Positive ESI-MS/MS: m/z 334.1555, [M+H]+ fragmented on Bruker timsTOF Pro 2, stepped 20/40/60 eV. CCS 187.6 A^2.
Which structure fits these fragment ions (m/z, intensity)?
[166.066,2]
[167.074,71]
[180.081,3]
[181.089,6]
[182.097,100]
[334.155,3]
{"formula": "C20H19N3O2", "smiles": "Cc1cccc(C(NC(=O)c2cc(C3CC3)on2)c2ccccn2)c1", "name": "5-cyclopropyl-N-[(3-methylphenyl)(pyridin-2-yl)methyl]-1,2-oxazole-3-carboxamide"}
